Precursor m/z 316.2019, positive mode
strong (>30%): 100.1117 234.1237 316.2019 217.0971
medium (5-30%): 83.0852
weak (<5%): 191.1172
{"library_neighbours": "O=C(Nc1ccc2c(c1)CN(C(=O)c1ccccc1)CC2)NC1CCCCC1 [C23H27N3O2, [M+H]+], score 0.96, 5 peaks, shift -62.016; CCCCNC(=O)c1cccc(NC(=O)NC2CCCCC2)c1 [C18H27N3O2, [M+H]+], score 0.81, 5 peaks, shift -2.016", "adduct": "[M+H]+", "formula": "C18H25N3O2", "precursor_ion": "C18H26N3O2+", "fragments": "234.1237 C12H16N3O2+; 217.0971 C12H13N2O2+; 191.1172 C11H15N2O+; 100.1117 C6H14N+; 83.0852 C6H11+", "groups": "amide, urea, benzene ring", "smiles": "C1CCCCC1NC(=O)Nc1ccc(C)c(NC(=O)C2CC2)c1", "instrument": "Orbitrap ID-X", "collision_energy": "NCE 20%"}
